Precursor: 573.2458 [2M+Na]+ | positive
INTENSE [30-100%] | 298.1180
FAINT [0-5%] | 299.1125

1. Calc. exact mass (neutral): 275.1270
2. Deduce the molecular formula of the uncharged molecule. C14H17N3O3
3. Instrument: Bruker timsTOF Pro 2
4. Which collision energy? 40 eV
5. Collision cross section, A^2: 230.6
